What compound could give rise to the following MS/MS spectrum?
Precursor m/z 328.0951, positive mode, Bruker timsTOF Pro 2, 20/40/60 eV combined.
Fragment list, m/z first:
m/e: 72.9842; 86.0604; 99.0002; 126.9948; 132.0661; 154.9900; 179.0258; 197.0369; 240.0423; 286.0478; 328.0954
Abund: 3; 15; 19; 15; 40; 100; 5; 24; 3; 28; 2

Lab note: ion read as [M+H]+, so M = 328.0951 - 1.0073 = 327.0878 Da.
formula_candidates=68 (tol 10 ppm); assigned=C15H18ClNO5; error=+1.4 ppm; rdbe=7
Main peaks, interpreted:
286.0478 C12H13ClNO5+, loss of propene (C3H6)
197.0369 C10H10ClO2+, loss of C5H9NO3
154.9900 C7H4ClO2+, loss of C8H15NO3
132.0661 C5H10NO3+, loss of C10H9ClO2
99.0002 C5H4Cl+, loss of C10H15NO5
Bond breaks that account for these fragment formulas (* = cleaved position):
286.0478 *Oc1ccc(Cl)cc1C(=O)N1CCOC(C(=O)O)C1
197.0369 *C(=O)c1cc(Cl)ccc1OC(C)C
154.9900 *Oc1ccc(Cl)cc1C(*)=O
132.0661 *N1CCOC(C(=O)O)C1
Our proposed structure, CC(C)Oc1ccc(Cl)cc1C(=O)N1CCOC(C(=O)O)C1, matches the formula C15H18ClNO5.
